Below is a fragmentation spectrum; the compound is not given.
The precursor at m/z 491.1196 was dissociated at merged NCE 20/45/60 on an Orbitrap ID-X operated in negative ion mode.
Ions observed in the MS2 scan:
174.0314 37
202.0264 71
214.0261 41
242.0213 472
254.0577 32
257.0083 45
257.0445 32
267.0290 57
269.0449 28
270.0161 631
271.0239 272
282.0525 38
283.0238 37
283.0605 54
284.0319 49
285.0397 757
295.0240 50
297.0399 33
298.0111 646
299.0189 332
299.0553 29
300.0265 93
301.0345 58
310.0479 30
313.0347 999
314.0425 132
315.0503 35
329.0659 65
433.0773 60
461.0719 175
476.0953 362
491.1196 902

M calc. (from [M-H]-): 491.1196 + 1.0073 = 492.1269 Da
Got 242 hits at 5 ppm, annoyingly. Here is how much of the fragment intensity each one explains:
C23H24O12 +0.2 ppm, 100%
C23H15F3N8O2 -0.3 ppm, 97%
C23H23F3N4OS2 +0.7 ppm, 100%
Tied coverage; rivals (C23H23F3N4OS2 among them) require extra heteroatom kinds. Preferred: C23H24O12, +0.2 ppm, RDBE 12.
Interpreting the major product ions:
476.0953 C22H20O12-, loss of a methyl radical (CH3)
461.0719 C21H17O12-, loss of C2H6
314.0425 C16H10O7-, loss of C7H13O5
313.0347 C16H9O7-, loss of C7H14O5
300.0265 C15H8O7-, loss of C8H15O5
285.0397 C15H9O6-, loss of C8H14O6
202.0264 C11H6O4-, loss of C12H17O8
Verdict: 3-(beta-D-Glucopyranosyloxy)-1,7-dihydroxy-2,8-dimethoxy-6-methyl-9,10-anthracenedione, formula C23H24O12, SMILES COc1c(OC2OC(CO)C(O)C(O)C2O)cc2c(c1O)C(=O)c1c(cc(C)c(O)c1OC)C2=O.
Based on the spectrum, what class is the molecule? Benzenoids / Anthracenes
